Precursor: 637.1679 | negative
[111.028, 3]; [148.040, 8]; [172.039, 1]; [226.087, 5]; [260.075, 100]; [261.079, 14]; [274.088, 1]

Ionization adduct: [2M-H]-. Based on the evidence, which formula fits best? C16H17NO4S. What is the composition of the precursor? C32H33N2O8S2-. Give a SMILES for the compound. Cc1scc(C(=O)NCc2cccc(OCC(=O)O)c2)c1C. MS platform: Bruker timsTOF Pro 2. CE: 60 eV. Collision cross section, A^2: 241.5.
